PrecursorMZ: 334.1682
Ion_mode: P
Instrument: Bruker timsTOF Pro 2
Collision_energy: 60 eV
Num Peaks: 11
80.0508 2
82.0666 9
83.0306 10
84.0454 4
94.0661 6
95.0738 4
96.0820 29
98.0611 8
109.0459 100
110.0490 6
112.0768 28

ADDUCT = [M+H]+
FORMULA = C16H20FN5O2
DIAGNOSTIC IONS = 109.0459 = fluorobenzyl
GROUPS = amide, alcohol, tertiary amine, benzene ring, pyrrolidine, aryl fluoride
NAME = N-[(2-fluorophenyl)methyl]-2-{3-hydroxy-3-[(1H-1,2,3-triazol-1-yl)methyl]pyrrolidin-1-yl}acetamide
SMILES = O=C(CN1CCC(O)(Cn2ccnn2)C1)NCc1ccccc1F
